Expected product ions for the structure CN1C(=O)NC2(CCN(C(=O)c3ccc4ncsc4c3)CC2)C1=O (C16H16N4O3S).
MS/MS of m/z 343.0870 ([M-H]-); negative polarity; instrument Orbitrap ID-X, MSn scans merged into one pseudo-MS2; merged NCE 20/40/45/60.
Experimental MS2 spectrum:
41.9983 21%
57.9756 86%
123.0200 13%
134.0070 100%
138.0434 55%
139.0512 10%
203.0284 20%
343.0870 37%
